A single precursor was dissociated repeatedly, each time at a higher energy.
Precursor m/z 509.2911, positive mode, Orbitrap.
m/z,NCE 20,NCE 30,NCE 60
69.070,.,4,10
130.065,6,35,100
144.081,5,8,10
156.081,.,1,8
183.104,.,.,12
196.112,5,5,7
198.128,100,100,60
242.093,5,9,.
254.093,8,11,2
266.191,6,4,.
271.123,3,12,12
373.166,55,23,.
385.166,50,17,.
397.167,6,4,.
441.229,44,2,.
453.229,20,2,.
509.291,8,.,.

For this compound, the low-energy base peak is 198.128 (C14H16N+) and the high-energy base peak is 130.065 (C9H8N+).
- Precursor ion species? [M+H]+
- Write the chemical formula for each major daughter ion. 453.229 C28H29N4O2+; 441.229 C27H29N4O2+; 373.166 C22H21N4O2+; 254.093 C14H12N3O2+; 198.128 C14H16N+; 183.104 C13H13N+; 144.081 C10H10N+; 130.065 C9H8N+
- Best-fit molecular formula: C32H36N4O2
- Chemical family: Pyrroloindoles
- Structural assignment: C=CC(C)(C)C12CC3C(=O)N4C(CC5(C(C)(C)C=C)c6ccccc6NC45)C(=O)N3C1Nc1ccccc12
- Compound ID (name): Amauromine
